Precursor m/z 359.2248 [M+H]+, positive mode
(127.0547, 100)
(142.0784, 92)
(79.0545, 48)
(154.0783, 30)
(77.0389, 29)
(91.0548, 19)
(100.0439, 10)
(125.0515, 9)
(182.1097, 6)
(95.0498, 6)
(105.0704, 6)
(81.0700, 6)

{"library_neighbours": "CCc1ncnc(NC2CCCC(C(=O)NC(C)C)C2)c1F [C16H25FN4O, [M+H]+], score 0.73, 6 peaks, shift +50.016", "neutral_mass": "358.2169", "candidate_formulas": "C20H27FN4O (+1.8 ppm), C14H32ClFN4O3 (+7.9 ppm), C10H31ClN10S (+9.2 ppm); 35 CHNOPSFCl formulas within 10 ppm", "formula": "C20H27FN4O", "fragments": "154.0783 C7H9FN3+, 142.0784 C6H9FN3+, 125.0515 C6H6FN2+, 79.0545 C6H7+, 77.0389 C6H5+", "smiles": "CCc1ncnc(NCC2CC3(C2)CC(NC(=O)C2CC24CC4)C3)c1F", "instrument": "Bruker timsTOF Pro 2", "collision_energy": "60 eV", "ccs": "184.4"}
